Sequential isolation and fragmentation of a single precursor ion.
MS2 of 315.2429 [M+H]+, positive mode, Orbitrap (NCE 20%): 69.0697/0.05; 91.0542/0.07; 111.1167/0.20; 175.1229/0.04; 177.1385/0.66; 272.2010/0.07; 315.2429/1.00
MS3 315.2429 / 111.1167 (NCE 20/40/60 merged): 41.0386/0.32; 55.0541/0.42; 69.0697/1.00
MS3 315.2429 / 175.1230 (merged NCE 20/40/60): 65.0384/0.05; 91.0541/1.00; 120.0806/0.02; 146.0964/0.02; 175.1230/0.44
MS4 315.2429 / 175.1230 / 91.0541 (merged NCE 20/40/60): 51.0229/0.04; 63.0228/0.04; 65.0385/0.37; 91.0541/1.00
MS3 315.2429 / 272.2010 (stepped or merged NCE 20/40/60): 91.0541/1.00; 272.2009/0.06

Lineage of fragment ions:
C20H31N2O+, minus C12H16N2O gives C8H15+
C20H31N2O+, minus C9H16O gives C11H15N2+, minus C4H8N2 gives C7H7+
C20H31N2O+, minus C2H5N gives C18H26NO+
FORMULA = C20H30N2O
SMILES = CCC1CCC(C(=O)N2CCN(Cc3ccccc3)CC2)CC1
